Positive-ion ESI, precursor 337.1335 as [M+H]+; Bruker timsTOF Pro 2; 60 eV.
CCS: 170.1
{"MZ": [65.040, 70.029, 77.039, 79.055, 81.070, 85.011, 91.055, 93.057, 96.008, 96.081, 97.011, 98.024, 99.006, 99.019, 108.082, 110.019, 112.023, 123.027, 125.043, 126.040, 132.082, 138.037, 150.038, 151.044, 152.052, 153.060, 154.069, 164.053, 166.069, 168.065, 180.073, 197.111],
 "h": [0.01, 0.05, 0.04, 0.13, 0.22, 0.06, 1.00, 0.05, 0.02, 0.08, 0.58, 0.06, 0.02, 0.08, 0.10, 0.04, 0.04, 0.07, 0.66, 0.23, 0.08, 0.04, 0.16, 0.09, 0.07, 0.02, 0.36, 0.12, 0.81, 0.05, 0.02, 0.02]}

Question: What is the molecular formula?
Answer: C15H20N4O3S
Question: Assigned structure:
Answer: Cc1nc2c(s1)CCCC2CN(C)C(=O)CC1NC(=O)NC1=O
